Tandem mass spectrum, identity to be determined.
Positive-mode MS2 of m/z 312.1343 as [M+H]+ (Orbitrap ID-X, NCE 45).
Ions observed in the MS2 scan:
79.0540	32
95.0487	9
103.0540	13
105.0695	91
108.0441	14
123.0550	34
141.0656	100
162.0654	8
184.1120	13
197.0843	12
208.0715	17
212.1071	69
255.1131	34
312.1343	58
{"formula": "C17H17N3O3", "smiles": "Cc1ccc(C)c(Oc2ccc(CN3C(=O)CNC3=O)cn2)c1"}
